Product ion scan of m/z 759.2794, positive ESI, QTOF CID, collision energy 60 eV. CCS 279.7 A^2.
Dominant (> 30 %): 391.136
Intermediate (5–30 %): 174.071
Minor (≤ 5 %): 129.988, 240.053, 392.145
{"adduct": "[2M+Na]+", "neutral_mass": "368.1460", "precursor_ion": "C34H38F6N8NaO4+", "formula": "C17H19F3N4O2", "smiles": "Cn1nc(NC(=O)N2CC(F)(F)CC2(C)CO)cc1-c1ccc(F)cc1"}
